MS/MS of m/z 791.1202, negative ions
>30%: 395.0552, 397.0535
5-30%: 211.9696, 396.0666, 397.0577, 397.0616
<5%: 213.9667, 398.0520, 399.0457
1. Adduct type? [2M-H]-
2. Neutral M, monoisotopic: 396.0644
3. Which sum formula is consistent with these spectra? C18H18Cl2N2O4
4. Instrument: Bruker timsTOF Pro 2
5. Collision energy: 40 eV
6. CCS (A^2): 258.5
